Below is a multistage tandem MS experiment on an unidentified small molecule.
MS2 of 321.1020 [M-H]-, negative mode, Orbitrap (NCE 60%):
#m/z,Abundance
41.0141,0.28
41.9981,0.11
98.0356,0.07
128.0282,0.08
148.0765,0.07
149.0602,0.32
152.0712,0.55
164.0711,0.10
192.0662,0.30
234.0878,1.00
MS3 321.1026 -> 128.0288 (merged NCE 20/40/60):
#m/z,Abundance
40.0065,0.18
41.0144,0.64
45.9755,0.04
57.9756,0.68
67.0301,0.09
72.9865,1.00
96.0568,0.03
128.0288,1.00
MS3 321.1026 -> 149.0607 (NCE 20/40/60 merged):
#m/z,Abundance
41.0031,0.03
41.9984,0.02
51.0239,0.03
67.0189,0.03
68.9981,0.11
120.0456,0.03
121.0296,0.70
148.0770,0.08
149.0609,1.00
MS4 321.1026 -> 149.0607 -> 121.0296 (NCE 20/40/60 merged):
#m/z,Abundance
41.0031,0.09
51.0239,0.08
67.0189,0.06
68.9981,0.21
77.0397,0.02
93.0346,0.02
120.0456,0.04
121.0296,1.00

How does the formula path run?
C14H17N4O3S- -(C10H11NO3)-> C4H6N3S-
C14H17N4O3S- -(C5H8N4OS)-> C9H9O2- -(C2H4)-> C7H5O2-
Formula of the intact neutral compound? C14H18N4O3S. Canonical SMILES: CCc1nnc(NC(=O)CN2C(=O)C3CCCCC3C2=O)s1.
